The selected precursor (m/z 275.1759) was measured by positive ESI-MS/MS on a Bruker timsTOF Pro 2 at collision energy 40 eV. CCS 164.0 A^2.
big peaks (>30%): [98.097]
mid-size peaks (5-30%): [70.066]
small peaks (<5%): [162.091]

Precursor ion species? [M+H]+
If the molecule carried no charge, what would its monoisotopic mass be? 274.1681
MolecularFormula: C16H22N2O2
What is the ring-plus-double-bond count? 7
Functional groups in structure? amide, phenol, tertiary amine, benzene ring
Assigned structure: CCN(CC(=O)N1CCCc2cccc(O)c21)C1CC1
